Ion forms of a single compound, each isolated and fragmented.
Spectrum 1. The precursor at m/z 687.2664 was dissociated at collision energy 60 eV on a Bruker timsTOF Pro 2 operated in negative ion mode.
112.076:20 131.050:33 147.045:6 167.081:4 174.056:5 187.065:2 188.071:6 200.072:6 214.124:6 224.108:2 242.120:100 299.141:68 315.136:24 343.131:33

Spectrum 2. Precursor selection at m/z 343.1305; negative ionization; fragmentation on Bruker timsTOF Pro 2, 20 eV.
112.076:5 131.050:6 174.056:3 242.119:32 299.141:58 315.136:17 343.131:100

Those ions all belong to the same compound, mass 344.1368 from 687.2664 as [2M-H]-; 344.1378 from 343.1305 as [M-H]-.
Formula: C18H20N2O5
Fragments: from the [M-H]- precursor, 315.136 C17H19N2O4-; 299.141 C17H19N2O3-; 242.119 C15H16NO2-; 131.050 C9H7O-; 112.076 C6H10NO-
Smiles: C1CC(C(=O)NC)CN(C(=O)c2coc3c(C)cccc23)C1C(=O)O
